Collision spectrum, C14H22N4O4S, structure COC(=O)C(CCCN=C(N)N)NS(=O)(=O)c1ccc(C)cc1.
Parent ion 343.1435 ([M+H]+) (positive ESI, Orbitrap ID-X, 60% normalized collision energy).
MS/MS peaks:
60.0558 = 7 <CH6N3+>
65.0387 = 6 <C5H5+>
68.0496 = 24 <C4H6N+>
70.0652 = 72 <C4H8N+>
91.0544 = 70 <C7H7+>
109.0650 = 100
110.0715 = 11 <C5H8N3+>
119.0606 = 63
128.0709 = 14 <C6H10NO2+>
139.0216 = 6 <C7H7OS+>
155.0165 = 83 <C7H7O2S+>
224.0748 = 13 <C11H14NO2S+>
